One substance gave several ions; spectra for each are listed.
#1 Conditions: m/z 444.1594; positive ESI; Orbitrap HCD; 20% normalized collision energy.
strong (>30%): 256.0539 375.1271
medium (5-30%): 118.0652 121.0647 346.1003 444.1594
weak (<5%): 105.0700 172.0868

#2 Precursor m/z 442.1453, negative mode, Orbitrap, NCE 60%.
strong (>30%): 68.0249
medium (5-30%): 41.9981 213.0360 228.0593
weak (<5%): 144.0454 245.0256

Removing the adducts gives 443.1521 from 444.1594 as [M+H]+, 443.1526 from 442.1453 as [M-H]-.
Molecular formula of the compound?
C23H21N7OS
Main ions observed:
from the [M+H]+ precursor, 375.1271 C21H19N4OS+, 346.1003 C20H16N3OS+, 256.0539 C13H10N3OS+, 172.0868 C10H10N3+, 118.0652 C8H8N+
Molecular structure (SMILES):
Cc1nn(C)c2nc(-c3cccs3)cc(C(=O)NCc3ccccc3Cn3cncn3)c12
